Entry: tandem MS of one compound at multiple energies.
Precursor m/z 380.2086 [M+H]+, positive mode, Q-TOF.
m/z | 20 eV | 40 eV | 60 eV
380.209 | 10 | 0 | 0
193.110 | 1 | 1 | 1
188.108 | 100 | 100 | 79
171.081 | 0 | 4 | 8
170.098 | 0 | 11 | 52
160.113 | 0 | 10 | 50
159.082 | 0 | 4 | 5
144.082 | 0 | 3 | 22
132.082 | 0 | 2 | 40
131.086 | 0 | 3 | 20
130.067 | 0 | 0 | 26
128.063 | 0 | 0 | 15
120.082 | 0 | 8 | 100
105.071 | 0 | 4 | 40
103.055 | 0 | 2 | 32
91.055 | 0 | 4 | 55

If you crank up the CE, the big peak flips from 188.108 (C12H14NO+) to 120.082 (C8H10N+).
{"fragments": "188.108 C12H14NO+; 170.098 C12H12N+; 160.113 C11H14N+; 144.082 C10H10N+; 132.082 C9H10N+; 131.086 C10H11+; 130.067 C9H8N+; 128.063 C10H8+", "formula": "C21H25N5O2", "name": "1-[2-({[3-(1,5-dimethyl-1H-pyrazol-4-yl)-1,2-oxazol-5-yl]methyl}amino)-2-phenylethyl]pyrrolidin-2-one", "smiles": "Cc1c(-c2cc(CNC(CN3CCCC3=O)c3ccccc3)on2)cnn1C"}
